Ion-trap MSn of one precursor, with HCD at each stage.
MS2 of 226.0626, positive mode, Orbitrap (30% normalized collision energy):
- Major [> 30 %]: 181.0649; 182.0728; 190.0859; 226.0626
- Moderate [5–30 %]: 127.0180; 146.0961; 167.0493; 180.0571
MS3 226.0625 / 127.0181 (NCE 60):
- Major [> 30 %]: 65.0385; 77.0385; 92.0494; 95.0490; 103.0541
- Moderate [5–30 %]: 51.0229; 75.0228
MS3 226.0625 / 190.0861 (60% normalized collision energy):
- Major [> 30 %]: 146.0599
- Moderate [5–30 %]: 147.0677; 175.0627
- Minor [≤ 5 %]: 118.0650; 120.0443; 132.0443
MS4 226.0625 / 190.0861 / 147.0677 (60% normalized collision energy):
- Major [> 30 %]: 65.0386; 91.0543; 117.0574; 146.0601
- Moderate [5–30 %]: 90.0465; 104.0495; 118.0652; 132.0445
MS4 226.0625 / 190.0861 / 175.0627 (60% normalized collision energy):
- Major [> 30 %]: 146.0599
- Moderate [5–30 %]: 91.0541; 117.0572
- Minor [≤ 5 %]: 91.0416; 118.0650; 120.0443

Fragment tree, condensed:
C11H13ClNO2+, minus ClH gives C11H12NO2+, minus C2H3O gives C9H9NO+
C11H13ClNO2+, minus ClH gives C11H12NO2+, minus CH3 gives C10H9NO2+
Adduct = [M+H]+
Formula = C11H12ClNO2
Smiles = CC1(C)C(C(=O)O)C1c1ccncc1Cl
